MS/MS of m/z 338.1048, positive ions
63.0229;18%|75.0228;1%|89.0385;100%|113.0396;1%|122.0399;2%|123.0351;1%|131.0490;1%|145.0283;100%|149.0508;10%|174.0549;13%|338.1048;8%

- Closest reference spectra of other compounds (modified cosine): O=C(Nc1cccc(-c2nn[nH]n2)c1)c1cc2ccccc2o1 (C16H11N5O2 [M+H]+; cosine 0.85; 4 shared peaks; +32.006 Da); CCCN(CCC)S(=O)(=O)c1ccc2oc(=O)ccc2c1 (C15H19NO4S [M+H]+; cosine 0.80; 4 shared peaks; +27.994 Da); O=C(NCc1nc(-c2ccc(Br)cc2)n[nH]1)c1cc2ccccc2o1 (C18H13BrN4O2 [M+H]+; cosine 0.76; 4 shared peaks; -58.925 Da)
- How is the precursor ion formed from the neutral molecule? [M+H]+
- Calc. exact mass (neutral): 337.0975
- Formulas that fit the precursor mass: C17H12FN5O2 (+0.1 ppm), C9H22ClFN3O5P (+1.7 ppm), C19H16ClN3O (-2.0 ppm), C20H19NS2 (+4.8 ppm); 36 CHNOPSFCl formulas within 5 ppm
- Composition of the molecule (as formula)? C17H12FN5O2
- Predicted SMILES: O=C(NCc1nnnn1-c1ccc(F)cc1)c1cc2ccccc2o1
- Instrument: Orbitrap ID-X, MSn scans merged into one pseudo-MS2
- CE: NCE 15/20/40/60 merged
